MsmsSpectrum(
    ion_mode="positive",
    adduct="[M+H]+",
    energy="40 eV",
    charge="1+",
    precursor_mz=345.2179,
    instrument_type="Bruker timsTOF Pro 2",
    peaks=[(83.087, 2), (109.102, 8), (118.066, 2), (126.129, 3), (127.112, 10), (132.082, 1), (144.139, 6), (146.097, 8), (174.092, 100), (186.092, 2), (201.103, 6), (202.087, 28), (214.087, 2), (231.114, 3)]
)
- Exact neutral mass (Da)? 344.2100
- formula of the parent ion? C20H29N2O3+
- Fragment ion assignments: 202.087 C12H12NO2+, 174.092 C11H12NO+, 146.097 C10H12N+, 127.112 C8H15O+, 109.102 C8H13+
- What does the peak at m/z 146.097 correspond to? C10H12N+
- Proposed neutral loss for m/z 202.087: C8H17NO
- Chemical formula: C20H28N2O3
- Total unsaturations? 8
- Identify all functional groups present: amide, lactam, benzene ring
- Structural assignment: CCC1(CNC(=O)Cc2cccc(N3CCCC3=O)c2)CCOCC1
